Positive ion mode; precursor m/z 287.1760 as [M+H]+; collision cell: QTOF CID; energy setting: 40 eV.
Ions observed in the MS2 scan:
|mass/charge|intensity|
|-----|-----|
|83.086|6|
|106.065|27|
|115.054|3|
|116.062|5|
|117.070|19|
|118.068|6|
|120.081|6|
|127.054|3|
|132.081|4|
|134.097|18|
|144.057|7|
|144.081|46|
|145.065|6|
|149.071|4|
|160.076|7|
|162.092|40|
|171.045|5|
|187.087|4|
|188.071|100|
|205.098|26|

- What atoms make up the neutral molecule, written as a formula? C17H22N2O2
- Structure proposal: O=C1CCCc2cc(C(=O)NC3CCCCC3)ccc2N1
